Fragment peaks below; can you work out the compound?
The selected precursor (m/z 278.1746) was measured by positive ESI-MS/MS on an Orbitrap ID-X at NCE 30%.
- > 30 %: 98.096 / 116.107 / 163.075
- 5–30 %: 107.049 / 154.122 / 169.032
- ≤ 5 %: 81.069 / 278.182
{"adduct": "[M+H]+", "formula": "C16H23NO3", "smiles": "CC(C)c1ccc(C(=O)NC2CCCCC2O)c(O)c1"}
